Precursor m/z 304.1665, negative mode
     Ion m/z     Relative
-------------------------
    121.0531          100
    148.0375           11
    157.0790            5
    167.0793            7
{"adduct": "[M-H]-", "formula": "C16H23N3O3", "smiles": "CNC(=O)C1CCCN1CC(=O)Nc1cc(C)ccc1OC", "instrument": "Bruker timsTOF Pro 2", "collision_energy": "40 eV", "ccs": "175.9"}
